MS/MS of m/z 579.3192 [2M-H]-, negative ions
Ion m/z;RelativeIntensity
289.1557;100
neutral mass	290.1630
formula	C16H22N2O3
instrument	Bruker timsTOF Pro 2
collision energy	20 eV
ccs	247.4
